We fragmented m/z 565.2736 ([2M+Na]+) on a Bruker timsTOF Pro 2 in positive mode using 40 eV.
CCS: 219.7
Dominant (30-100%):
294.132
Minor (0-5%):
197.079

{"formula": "C13H21NO5", "rdbe": "4", "smiles": "CC(OCC1CCCO1)C(=O)N1CCCC1C(=O)O"}
